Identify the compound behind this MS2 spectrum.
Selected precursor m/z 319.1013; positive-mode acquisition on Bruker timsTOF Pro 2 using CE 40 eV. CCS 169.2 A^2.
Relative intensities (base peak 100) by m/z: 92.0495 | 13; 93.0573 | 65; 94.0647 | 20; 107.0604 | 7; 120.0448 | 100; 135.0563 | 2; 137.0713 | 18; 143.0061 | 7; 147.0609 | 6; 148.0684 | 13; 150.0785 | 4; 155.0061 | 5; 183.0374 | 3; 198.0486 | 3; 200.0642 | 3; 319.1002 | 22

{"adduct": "[M+H]+", "formula": "C17H16ClFN2O", "groups": "amide; benzene ring; pyridine; aryl fluoride; aryl chloride", "smiles": "O=C(Cc1cccnc1)NCC1(c2ccc(F)cc2Cl)CC1"}
